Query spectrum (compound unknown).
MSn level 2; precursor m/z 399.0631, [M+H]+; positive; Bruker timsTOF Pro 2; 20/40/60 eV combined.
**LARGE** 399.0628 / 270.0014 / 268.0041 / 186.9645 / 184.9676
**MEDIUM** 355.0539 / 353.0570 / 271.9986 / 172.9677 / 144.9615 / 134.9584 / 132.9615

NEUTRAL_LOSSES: CH2O2 (formic acid (or H2O + CO)) to 353.0570. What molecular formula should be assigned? C16H16Cl2N4O4. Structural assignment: c1(Cl)cccc(Cl)c1-n1nc(C(=O)N2CCOC(C(=O)O)C2)nc1CC.
